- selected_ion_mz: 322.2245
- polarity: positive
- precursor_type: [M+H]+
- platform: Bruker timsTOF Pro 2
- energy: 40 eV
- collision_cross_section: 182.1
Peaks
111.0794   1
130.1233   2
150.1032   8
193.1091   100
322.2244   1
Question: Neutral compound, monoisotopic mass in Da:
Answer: 321.2165
Question: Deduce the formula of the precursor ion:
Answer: C16H28N5O2+
Question: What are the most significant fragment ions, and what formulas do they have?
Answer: 193.1091 C9H13N4O+, 150.1032 C8H12N3+
Question: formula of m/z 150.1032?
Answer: C8H12N3+
Question: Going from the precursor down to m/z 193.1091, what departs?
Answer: C7H15NO
Question: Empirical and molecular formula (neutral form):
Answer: C16H27N5O2
Question: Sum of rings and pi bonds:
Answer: 6
Question: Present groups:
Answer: urea, morpholine
Question: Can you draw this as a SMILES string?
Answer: CCc1nc2n(n1)CC(NC(=O)N1CCOC(C)(CC)C1)CC2
